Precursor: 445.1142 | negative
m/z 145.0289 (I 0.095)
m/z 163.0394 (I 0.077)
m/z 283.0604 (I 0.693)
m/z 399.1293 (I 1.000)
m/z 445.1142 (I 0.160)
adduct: [M-H]-
neutral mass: 446.1213
formula: C22H22O10
fragments: 283.0604 C16H11O5-; 163.0394 C9H7O3-; 145.0289 C9H5O2-
neutral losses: C6H10O5 (an anhydrohexose) to 283.0604
class: Phenylpropanoids and polyketides > Flavonoids
name: Oroxylin 7-O-glucoside
smiles: COc1c(OC2OC(CO)C(O)C(O)C2O)cc2oc(-c3ccccc3)cc(=O)c2c1O
instrument: Orbitrap ID-X
collision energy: 20% (normalized)
